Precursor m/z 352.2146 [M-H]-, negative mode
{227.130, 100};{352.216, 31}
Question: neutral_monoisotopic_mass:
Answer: 353.2216
Question: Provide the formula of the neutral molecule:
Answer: C20H27N5O
Question: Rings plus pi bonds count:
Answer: 10
Question: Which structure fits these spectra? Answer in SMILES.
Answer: O=C(Nc1ccc(-c2nnc3n2CCCCC3)cc1)NC1CCCCC1
Question: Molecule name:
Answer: 3-cyclohexyl-1-(4-{5H,6H,7H,8H,9H-[1,2,4]triazolo[4,3-a]azepin-3-yl}phenyl)urea
Question: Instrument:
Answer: Bruker timsTOF Pro 2
Question: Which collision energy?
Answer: 20 eV
Question: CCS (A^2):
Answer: 205.9
